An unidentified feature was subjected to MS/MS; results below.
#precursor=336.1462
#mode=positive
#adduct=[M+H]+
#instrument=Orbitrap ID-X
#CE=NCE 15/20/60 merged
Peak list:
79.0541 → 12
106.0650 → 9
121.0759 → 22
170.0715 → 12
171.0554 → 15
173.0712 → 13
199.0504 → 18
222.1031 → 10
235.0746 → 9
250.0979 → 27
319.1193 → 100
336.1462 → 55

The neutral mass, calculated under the [M+H]+ assumption, is 336.1462 - 1.0073 = 335.1389 Da.
Accurate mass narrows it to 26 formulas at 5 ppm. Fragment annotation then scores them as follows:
C9H19FN9O2P +1.8 ppm, 96%
C18H17N5O2 +2.1 ppm, 100%
C13H18ClN9 +4.6 ppm, 96%
Chosen: C18H17N5O2. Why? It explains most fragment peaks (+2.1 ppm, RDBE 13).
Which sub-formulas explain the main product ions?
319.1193 C18H15N4O2+, loss of ammonia (H3N)
171.0554 C10H7N2O+, loss of C8H11N3O
170.0715 C10H8N3+, loss of C8H10N2O2
106.0650 C7H8N+, loss of C11H10N4O2
79.0541 C6H7+, loss of C12H11N5O2
Interpreted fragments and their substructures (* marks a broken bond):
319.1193 *C(=O)c1cccc(Nc2nccc(Nc3cc(O)ccc3C)n2)c1
170.0715 *c1cccc(Nc2nccc(*)n2)c1
106.0650 *Nc1cc(*)ccc1C
79.0541 *c1cccc(*)c1
We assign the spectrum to Lck inhibitor 2, formula C18H17N5O2, SMILES Cc1ccc(O)cc1Nc1ccnc(Nc2cccc(C(N)=O)c2)n1.
